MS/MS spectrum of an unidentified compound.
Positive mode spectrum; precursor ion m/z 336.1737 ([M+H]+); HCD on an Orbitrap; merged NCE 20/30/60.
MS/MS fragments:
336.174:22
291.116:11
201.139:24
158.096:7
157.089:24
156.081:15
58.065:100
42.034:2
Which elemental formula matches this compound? C17H25N3O2S. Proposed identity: Almotriptan. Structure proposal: CN(C)CCc1c[nH]c2ccc(CS(=O)(=O)N3CCCC3)cc12.
